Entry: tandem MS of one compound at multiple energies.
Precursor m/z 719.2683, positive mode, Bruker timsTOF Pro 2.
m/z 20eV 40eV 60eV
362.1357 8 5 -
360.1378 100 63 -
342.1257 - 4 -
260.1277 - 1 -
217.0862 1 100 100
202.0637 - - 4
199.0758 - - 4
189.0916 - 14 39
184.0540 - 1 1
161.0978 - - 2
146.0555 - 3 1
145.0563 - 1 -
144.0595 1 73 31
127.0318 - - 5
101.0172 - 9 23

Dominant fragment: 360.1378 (C18H22N3O3S+) at low energy, 217.0862 (C13H13O3+) at high energy.
1. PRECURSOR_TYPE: [2M+H]+
2. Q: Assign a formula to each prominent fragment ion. 360.1378 C18H22N3O3S+, 217.0862 C13H13O3+, 144.0595 C5H10N3S+, 101.0172 C3H5N2S+
3. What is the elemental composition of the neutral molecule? C18H21N3O3S
4. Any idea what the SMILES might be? COc1ccc2c(c1)C1(CCO2)CC1C(=O)NC(C)c1nnc(C)s1
